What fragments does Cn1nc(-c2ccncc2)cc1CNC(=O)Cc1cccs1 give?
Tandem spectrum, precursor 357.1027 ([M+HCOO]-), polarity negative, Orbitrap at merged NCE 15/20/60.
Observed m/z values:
(311.0973,1.00) "C16H15N4OS-";(44.9977,0.21);(97.0111,0.10) "C5H5S-";(96.0032,0.04);(54.0343,0.03) "C3H4N-";(158.0716,0.02)
